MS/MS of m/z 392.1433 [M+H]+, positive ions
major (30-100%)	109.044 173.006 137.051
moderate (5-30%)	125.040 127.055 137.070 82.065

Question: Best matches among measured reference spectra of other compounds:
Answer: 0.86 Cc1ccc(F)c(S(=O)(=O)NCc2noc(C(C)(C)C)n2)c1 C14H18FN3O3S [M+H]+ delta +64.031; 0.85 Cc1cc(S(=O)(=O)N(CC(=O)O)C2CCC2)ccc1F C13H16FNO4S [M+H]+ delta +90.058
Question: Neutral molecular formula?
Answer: C19H22FN3O3S
Question: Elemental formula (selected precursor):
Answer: C19H23FN3O3S+
Question: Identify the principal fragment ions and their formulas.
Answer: 173.006 C7H6FO2S+; 137.070 C7H9N2O+; 109.044 C7H6F+; 82.065 C5H8N+
Question: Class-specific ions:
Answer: 109.044 = fluorobenzyl
Question: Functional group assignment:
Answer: sulfonamide, benzene ring, pyrrolidine, aryl fluoride
Question: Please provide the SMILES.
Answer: c1(F)ccc(S(=O)(=O)N2CCC(COc3ccc(C4CC4)nn3)C2)c(C)c1
Question: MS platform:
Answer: Orbitrap ID-X
Question: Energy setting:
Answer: NCE 60%
